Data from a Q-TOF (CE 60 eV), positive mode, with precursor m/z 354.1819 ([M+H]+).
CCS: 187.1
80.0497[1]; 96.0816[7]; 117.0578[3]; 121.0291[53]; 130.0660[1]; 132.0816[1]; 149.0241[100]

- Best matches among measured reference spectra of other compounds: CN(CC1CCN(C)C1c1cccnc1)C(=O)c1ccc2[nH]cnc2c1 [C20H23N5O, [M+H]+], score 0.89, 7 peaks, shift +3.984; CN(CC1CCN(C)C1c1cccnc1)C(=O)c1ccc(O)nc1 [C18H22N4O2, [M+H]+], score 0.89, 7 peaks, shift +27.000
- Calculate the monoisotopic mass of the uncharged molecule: 353.1739
- Suggest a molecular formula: C20H23N3O3
- Molecular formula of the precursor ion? C20H24N3O3+
- Assigned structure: CN(CC1CCN(C)C1c1cccnc1)C(=O)c1ccc2c(c1)OCO2
